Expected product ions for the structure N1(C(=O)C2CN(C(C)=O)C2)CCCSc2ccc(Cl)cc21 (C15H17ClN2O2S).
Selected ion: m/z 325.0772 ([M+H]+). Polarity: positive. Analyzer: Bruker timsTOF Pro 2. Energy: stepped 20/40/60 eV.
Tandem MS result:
169.9832 19 C7H5ClNS+
177.0258 11
178.0411 12 C10H9ClN+
183.9626 10 C7H3ClNOS+
183.9987 13 C8H7ClNS+
189.0612 16 C11H11NS+
200.0299 22 C9H11ClNS+
211.9937 10 C9H7ClNOS+
212.0301 19 C10H11ClNS+
218.0640 36 C12H12NOS+
223.9934 10 C10H7ClNOS+
224.0304 21 C11H11ClNS+
230.0639 20 C13H12NOS+
254.0406 100 C12H13ClNOS+
266.0405 75 C13H13ClNOS+
283.0672 44 C13H16ClN2OS+
284.0513 13
325.0780 26 C15H18ClN2O2S+
